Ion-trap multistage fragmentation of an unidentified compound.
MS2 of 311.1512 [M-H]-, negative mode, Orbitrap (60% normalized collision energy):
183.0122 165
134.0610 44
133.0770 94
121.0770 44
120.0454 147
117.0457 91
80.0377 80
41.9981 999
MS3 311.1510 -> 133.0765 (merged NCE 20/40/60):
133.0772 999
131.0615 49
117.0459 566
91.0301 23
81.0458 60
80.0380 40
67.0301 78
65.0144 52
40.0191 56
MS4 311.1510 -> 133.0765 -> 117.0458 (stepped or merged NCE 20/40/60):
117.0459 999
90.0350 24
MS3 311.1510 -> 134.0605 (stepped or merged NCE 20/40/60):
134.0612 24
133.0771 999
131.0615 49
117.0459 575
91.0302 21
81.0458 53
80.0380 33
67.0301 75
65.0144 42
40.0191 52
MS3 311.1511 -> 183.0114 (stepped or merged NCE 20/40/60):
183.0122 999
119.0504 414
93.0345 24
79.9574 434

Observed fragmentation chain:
C17H19N4O2- -(C9H10N2O2)-> C8H9N2- -(CH4)-> C7H5N2-
C17H19N4O2- -(C9H11N3O)-> C8H8NO-
Formula	C17H20N4O2
Smiles	c1(C2CCCCN2C(=O)c2cccc(C(=O)NC)c2)ccn[nH]1
